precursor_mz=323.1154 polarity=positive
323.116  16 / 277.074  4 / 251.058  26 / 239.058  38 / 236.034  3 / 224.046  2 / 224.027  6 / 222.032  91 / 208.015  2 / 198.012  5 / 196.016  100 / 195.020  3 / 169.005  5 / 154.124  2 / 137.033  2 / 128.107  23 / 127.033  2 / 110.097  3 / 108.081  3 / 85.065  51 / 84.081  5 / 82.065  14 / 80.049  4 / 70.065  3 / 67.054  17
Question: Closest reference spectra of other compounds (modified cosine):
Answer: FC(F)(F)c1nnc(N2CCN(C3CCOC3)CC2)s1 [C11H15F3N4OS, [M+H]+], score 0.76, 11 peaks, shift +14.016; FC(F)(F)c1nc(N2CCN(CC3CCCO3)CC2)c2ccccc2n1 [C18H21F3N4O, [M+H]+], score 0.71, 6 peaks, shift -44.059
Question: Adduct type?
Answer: [M+H]+
Question: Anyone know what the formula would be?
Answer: C12H17F3N4OS
Question: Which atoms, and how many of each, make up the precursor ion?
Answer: C12H18F3N4OS+
Question: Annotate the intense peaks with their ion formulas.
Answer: 251.058 C8H10F3N4S+, 239.058 C7H10F3N4S+, 222.032 C7H7F3N3S+, 196.016 C5H5F3N3S+, 128.107 C7H14NO+, 85.065 C5H9O+, 82.065 C5H8N+, 67.054 C5H7+
Question: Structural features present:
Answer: tertiary amine; piperazine; trifluoromethyl
Question: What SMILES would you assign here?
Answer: FC(F)(F)c1nnc(N2CCN(CC3CCCO3)CC2)s1
Question: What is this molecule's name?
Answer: 1-[(oxolan-2-yl)methyl]-4-[5-(trifluoromethyl)-1,3,4-thiadiazol-2-yl]piperazine
Question: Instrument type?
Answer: Bruker timsTOF Pro 2
Question: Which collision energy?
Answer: 40 eV
Question: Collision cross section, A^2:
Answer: 173.0
